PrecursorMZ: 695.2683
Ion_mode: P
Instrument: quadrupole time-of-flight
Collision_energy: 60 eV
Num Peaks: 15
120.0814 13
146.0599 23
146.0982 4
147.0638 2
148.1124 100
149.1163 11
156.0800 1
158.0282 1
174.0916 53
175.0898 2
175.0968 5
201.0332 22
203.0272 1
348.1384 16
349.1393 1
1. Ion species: [2M+H]+
2. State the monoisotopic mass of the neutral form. 347.1304
3. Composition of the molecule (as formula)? C17H21N3O3S
4. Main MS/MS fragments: 174.0916 C11H12NO+, 148.1124 C10H14N+, 146.0599 C9H8NO+, 120.0814 C8H10N+
5. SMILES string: Cc1ccc2c(c1)N(C(=O)c1[nH]c(C)c(S(N)(=O)=O)c1C)CCC2
